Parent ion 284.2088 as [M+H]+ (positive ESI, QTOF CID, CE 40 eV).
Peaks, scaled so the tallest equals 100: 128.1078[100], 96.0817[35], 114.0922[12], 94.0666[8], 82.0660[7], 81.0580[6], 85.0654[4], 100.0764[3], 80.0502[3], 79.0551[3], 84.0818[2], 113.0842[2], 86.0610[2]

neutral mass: 283.2008
precursor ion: C13H26N5O2+
fragments: 128.1078 C7H14NO+, 114.0922 C6H12NO+, 96.0817 C6H10N+
formula: C13H25N5O2
rdbe: 4
groups: methoxy; tertiary amine; pyrrolidine
smiles: COC1CC(CN(C)Cc2nc(N(C)C)no2)N(C)C1
